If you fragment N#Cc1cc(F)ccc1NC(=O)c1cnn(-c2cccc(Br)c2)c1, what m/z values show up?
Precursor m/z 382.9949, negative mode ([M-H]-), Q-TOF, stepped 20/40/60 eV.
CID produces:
78.920 249 Br-
135.036 144 C7H4FN2-
141.045 87 C9H5N2-
159.036 23
161.015 40 C8H2FN2O-
169.961 48
220.972 698 C9H6BrN2-
382.995 999 C17H9BrFN4O-
CCS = 183.8
